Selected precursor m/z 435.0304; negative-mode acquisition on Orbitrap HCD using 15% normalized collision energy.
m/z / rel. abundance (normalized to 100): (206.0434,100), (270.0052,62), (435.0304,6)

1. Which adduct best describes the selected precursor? [M-H]-
2. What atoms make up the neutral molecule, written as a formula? C19H17FN2O3S3
3. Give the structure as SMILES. CSc1cccc(NC(=O)c2sccc2S(=O)(=O)N(C)c2ccc(F)cc2)c1
